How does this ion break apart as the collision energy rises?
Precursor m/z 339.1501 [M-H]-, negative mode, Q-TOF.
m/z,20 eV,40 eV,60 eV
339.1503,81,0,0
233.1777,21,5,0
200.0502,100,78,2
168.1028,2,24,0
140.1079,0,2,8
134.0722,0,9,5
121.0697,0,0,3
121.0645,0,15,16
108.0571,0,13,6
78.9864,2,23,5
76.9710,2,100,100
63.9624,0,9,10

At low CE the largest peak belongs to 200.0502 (C7H10N3O2S-); by high CE, 76.9710 (CHO2S-) is largest.
- Determine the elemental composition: C15H24N4O3S
- What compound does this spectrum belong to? 2-[(5-cyclopropyl-4-methyl-4H-1,2,4-triazol-3-yl)sulfonyl]-N-(2-methylcyclohexyl)acetamide
- In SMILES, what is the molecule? CC1CCCCC1NC(=O)CS(=O)(=O)c1nnc(C2CC2)n1C
